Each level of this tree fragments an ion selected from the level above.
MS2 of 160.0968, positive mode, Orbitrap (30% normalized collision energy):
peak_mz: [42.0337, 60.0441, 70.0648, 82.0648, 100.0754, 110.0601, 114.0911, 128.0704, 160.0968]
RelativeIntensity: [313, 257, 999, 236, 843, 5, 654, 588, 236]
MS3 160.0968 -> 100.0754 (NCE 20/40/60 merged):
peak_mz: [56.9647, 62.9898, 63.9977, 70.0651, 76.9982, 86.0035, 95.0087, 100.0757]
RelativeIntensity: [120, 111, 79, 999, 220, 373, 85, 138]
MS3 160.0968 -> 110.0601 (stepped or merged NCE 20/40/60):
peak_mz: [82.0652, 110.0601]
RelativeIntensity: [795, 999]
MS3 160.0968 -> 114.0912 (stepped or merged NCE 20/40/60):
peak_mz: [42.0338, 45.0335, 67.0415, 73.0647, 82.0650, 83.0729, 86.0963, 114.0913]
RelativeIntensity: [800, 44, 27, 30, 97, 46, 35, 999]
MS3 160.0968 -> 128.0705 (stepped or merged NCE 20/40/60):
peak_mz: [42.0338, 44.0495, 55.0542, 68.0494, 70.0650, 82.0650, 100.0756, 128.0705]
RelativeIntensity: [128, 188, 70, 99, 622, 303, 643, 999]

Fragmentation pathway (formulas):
C7H14NO3+ -(C2H4O2)-> C5H10NO+
C7H14NO3+ -(CH6O2)-> C6H8NO+
C7H14NO3+ -(CH2O2)-> C6H12NO+
C7H14NO3+ -(CH4O)-> C6H10NO2+
What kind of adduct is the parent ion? [M+H]+. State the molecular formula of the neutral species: C7H13NO3. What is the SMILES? COC1(C)CN(CC(=O)O)C1.
